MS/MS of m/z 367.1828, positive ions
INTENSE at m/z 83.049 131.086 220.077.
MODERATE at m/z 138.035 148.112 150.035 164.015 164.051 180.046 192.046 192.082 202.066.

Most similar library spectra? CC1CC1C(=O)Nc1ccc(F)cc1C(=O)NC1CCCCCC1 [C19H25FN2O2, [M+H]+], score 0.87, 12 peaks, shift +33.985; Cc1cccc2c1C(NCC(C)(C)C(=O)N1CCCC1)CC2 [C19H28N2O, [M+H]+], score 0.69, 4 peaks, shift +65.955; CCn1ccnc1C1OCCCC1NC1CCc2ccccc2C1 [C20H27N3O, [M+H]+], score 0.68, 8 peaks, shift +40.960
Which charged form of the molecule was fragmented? [M+H]+
Formula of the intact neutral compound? C22H23FN2O2
Precursor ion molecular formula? C22H24FN2O2+
Major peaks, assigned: 220.077 C12H11FNO2+; 131.086 C10H11+; 83.049 C5H7O+
What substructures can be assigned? amide; benzene ring; aryl fluoride
Report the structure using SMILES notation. CC1CC1C(=O)Nc1ccc(F)cc1C(=O)NC1CCc2ccccc2C1
Instrument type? Bruker timsTOF Pro 2
Energy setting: 40 eV
CCS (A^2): 191.4
